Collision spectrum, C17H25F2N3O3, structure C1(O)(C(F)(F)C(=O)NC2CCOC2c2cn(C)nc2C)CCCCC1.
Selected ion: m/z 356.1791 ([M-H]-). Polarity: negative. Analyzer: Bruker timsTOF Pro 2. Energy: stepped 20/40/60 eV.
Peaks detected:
Dominant [30-100%] at m/z 258.1063 [C11H14F2N3O2-],356.1800 [C17H24F2N3O3-].
Intermediate [5-30%] at m/z 188.0832 [C10H10N3O-],206.0939 [C10H12N3O2-].
Minor [0-5%] at m/z 94.0109 [C2H2F2NO-].
CCS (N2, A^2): 184.9
